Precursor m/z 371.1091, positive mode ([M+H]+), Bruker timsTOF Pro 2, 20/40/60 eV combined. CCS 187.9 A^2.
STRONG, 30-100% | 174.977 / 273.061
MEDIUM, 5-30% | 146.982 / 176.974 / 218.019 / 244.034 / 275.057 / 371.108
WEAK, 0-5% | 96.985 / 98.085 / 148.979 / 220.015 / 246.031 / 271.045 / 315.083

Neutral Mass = 370.1008
Fragments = 273.061 C12H12ClF2N2O+, 244.034 C11H9ClF2NO+, 218.019 C9H7ClF2NO+, 174.977 C7H2ClF2O+, 146.982 C6H2ClF2+, 98.085 C5H10N2+
Formula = C16H17ClF2N4O2
Rdbe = 9
Groups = amide, tertiary amine, benzene ring, piperazine, aryl fluoride, aryl chloride
Smiles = C(C)c1nc(CN2CCN(C(=O)c3cc(F)c(F)cc3Cl)CC2)no1
